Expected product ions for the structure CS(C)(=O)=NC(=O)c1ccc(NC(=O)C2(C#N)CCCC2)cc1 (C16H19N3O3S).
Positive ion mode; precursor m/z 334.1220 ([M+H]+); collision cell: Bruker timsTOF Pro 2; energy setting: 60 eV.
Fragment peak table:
peakList:
  65.038: 12
  67.054: 41
  78.013: 7
  79.021: 6
  90.034: 56
  91.042: 5
  92.050: 5
  93.034: 48
  94.065: 12
  117.045: 3
  118.029: 31
  119.037: 9
  120.012: 15
  120.045: 5
  121.029: 72
  145.040: 8
  146.024: 100
  186.092: 4
  241.096: 3
